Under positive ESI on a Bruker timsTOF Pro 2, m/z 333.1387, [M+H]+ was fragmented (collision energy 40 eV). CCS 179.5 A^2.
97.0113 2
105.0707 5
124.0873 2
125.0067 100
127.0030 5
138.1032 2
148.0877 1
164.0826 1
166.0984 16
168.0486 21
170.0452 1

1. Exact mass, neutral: 332.1307
2. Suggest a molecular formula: C16H20N4O2S
3. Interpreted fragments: 168.0486 C8H10NOS+, 166.0984 C8H12N3O+, 125.0067 C6H5OS+
4. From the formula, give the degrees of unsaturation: 9
5. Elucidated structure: Cc1ccc(C(=O)N2CCOC(c3ccnc(N(C)C)n3)C2)s1
